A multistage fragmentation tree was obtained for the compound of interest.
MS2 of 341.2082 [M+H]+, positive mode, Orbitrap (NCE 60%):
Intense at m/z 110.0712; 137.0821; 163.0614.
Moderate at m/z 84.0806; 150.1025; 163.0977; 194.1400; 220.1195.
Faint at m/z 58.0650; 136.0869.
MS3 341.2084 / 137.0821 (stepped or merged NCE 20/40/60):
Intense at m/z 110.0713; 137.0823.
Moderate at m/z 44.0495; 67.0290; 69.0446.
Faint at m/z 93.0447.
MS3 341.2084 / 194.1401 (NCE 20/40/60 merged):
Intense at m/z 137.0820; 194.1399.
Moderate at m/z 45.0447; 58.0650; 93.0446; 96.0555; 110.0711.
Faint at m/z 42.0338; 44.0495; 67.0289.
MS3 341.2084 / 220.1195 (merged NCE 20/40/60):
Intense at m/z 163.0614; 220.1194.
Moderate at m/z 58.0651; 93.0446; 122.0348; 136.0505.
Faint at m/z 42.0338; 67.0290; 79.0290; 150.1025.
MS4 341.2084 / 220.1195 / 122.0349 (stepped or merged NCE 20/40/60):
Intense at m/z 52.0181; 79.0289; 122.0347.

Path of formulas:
C18H25N6O+, minus C12H16N2O gives C6H9N4+
C18H25N6O+, minus C9H9NO gives C9H16N5+
C18H25N6O+, minus C8H11N gives C10H14N5O+, minus C5H10N2 gives C5H4N3O+
formula: C18H24N6O
smiles: CCc1ccccc1NC(=O)Nc1cc(N2CCN(C)CC2)ncn1
